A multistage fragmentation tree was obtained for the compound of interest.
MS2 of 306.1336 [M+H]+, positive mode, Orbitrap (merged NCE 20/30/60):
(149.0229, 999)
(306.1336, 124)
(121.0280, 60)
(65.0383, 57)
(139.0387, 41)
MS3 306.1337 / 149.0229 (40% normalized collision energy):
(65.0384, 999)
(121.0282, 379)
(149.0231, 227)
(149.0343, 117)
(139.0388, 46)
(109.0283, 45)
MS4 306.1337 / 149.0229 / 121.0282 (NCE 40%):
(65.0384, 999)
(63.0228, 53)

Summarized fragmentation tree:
C16H20NO5+, minus C8H15NO2 gives C8H5O3+, minus CO gives C7H5O2+
Q: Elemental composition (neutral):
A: C16H19NO5
Q: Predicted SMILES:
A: CCOC(=O)C1CCN(C(=O)c2ccc3c(c2)OCO3)CC1
Q: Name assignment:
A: ethyl 1-(1,3-benzodioxol-5-ylcarbonyl)piperidine-4-carboxylate
